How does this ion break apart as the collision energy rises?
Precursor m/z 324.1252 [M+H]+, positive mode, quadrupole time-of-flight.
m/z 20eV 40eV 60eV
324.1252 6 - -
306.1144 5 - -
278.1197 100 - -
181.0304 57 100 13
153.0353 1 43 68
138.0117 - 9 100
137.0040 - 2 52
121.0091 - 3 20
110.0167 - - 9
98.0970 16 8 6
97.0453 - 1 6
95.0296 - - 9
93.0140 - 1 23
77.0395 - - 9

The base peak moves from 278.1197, C15H17FNO3+, at the lowest energy to 138.0117, C7H3FO2+, at the highest.
Determine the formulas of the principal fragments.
278.1197 C15H17FNO3+; 181.0304 C9H6FO3+; 153.0353 C8H6FO2+; 138.0117 C7H3FO2+; 137.0040 C7H2FO2+; 121.0091 C7H2FO+; 98.0970 C6H12N+; 93.0140 C6H2F+
Formula:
C16H18FNO5
What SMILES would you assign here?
C(=O)(c1cc(F)cc(C(=O)OC)c1)N1CCCC(C)C1C(=O)O
